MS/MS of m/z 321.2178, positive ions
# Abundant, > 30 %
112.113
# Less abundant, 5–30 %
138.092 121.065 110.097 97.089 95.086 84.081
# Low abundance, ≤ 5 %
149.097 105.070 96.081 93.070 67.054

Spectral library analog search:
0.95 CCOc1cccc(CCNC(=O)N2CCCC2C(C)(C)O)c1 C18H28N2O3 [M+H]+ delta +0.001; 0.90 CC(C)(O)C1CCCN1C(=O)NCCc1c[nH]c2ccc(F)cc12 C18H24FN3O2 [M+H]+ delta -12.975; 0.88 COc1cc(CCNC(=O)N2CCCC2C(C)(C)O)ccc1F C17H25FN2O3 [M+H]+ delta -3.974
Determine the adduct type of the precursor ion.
[M+H]+
Which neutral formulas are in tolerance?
C18H28N2O3 (+1.7 ppm), C16H30F2N2S (+2.3 ppm), C17H33ClO3 (-4.1 ppm), C12H29N6O2P (+4.9 ppm), C16H25FN6 (-6.1 ppm); 15 CHNOPSFCl formulas within 10 ppm
So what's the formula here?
C18H28N2O3
Write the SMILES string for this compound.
C(CNC(=O)N1CCCC1C(C)(C)O)c1ccccc1OCC
Which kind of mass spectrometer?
Bruker timsTOF Pro 2
Collision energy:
40 eV
CCS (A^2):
175.7
